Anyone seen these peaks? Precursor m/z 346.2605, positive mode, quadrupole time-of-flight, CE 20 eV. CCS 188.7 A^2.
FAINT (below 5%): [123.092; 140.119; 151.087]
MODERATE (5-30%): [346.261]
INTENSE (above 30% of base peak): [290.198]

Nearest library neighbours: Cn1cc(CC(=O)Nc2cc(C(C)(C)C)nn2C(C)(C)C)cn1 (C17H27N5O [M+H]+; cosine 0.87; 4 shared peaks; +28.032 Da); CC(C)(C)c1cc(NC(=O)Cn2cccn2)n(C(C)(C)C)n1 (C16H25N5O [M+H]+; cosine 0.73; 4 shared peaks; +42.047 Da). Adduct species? [M+H]+. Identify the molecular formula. C19H31N5O. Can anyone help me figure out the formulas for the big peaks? 290.198 C15H24N5O+. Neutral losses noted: C4H8 (butene) to 290.198. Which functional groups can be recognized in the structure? amide, pyrazole. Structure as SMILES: Cc1nn(C)c(C)c1CC(=O)Nc1cc(C(C)(C)C)nn1C(C)(C)C.
